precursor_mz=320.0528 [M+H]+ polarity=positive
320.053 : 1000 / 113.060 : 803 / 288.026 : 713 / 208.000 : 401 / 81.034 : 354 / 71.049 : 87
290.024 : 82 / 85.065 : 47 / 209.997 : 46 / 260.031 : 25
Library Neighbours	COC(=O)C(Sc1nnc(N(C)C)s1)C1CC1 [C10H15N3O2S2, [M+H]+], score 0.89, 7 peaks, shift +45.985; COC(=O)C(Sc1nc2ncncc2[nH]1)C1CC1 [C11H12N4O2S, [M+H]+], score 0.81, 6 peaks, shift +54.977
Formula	C14H13N3O2S2
Fragments	288.026 C13H10N3OS2+; 208.000 C8H6N3S2+; 113.060 C6H9O2+; 81.034 C5H5O+; 71.049 C4H7O+
Smiles	COC(=O)C1CC(Sc2nnc3sc4ccccc4n23)C1
Instrument	Bruker timsTOF Pro 2
Collision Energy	20 eV
Ccs	172.1
